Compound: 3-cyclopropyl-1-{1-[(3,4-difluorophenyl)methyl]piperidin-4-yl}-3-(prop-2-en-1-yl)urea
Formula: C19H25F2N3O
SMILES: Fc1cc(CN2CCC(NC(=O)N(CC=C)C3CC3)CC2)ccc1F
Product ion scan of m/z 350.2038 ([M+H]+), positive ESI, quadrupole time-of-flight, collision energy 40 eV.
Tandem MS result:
S >30%: 127.0360
M 5-30%: 98.0967 / 124.0761 / 210.1095 / 253.1154
W <5%: 84.0450 / 96.0811 / 125.0730
